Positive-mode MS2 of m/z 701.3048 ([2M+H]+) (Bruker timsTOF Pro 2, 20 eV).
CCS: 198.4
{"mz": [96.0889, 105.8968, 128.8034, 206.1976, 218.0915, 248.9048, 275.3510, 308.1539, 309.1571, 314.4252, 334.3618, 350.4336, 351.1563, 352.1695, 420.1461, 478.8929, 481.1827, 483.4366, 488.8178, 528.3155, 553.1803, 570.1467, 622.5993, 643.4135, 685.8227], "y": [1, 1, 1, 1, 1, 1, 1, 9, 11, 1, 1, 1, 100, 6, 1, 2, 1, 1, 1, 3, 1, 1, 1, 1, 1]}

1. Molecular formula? C18H18N6O2
2. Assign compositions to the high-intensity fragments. 351.1563 C18H19N6O2+
3. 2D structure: Cc1nc(-c2cccc(NC(=O)c3ccc(CNC(N)=O)cc3)c2)n[nH]1
